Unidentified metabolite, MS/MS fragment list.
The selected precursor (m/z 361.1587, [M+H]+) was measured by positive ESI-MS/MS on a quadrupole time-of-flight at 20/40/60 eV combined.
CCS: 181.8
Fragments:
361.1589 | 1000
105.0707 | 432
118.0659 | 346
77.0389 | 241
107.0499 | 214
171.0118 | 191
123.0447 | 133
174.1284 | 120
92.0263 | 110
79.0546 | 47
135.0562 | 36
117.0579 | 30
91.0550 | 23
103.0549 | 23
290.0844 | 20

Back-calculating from [M+H]+, 361.1587 - 1.0073 yields a neutral mass of 360.1514 Da.
Formula: C19H24N2O3S, +1.8 ppm, RDBE 9 (one of 86 candidates at 10 ppm).
Proposed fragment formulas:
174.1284 C12H16N+, loss of C7H9NO3S
171.0118 C7H7O3S+, loss of C12H18N2
118.0659 C8H8N+, loss of C11H17NO3S
117.0579 C8H7N+, loss of C11H18NO3S
107.0499 C7H7O+, loss of C12H18N2O2S
105.0707 C8H9+, loss of C11H16N2O3S
92.0263 C6H4O+, loss of C13H21N2O2S
79.0546 C6H7+, loss of C13H18N2O3S
77.0389 C6H5+, loss of C13H20N2O3S; phenyl
Final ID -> COc1ccc(S(=O)(=O)NCc2ccccc2CN2CCCC2)cc1 | C19H24N2O3S
